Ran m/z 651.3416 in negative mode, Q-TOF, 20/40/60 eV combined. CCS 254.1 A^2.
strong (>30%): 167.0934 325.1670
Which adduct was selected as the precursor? [2M-H]-
Neutral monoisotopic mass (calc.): 326.1743
Elemental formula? C18H22N4O2
What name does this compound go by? 5-{1-[2-(3-cyclopropylphenyl)acetyl]piperidin-3-yl}-2,3-dihydro-1H-1,2,4-triazol-3-one
Structural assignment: O=C(Cc1cccc(C2CC2)c1)N1CCCC(c2nc(=O)[nH][nH]2)C1
